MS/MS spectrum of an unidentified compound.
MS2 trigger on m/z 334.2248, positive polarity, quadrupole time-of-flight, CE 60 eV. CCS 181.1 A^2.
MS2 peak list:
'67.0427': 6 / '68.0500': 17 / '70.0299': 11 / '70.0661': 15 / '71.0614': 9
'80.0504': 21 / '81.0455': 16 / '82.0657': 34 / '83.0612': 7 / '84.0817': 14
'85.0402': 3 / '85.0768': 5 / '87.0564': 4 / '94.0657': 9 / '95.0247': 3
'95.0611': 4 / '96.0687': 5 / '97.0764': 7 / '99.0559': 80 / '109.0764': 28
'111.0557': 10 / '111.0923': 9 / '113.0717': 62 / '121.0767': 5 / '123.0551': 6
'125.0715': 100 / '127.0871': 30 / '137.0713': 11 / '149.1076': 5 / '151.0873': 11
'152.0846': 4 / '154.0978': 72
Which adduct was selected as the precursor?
[M+H]+
Which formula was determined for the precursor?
C17H28N5O2+
Which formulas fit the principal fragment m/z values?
154.0978 C7H12N3O+; 127.0871 C6H11N2O+; 125.0715 C6H9N2O+; 113.0717 C5H9N2O+; 109.0764 C6H9N2+; 99.0559 C4H7N2O+; 82.0657 C5H8N+; 80.0504 C5H6N+
What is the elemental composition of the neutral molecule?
C17H27N5O2
SMILES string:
CCn1cc(C2OCCCC2CN2CC(N3CCNC3=O)C2)cn1
